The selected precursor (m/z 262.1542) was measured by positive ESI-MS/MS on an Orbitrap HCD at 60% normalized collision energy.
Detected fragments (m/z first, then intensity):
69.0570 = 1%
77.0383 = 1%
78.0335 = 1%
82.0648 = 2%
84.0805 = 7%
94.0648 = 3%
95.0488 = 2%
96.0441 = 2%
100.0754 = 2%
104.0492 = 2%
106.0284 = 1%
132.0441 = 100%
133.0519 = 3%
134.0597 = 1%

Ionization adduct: [M+H]+. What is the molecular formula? C14H19N3O2. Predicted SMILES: CN1CCC(O)(CNCc2cc3cnccc3o2)C1.
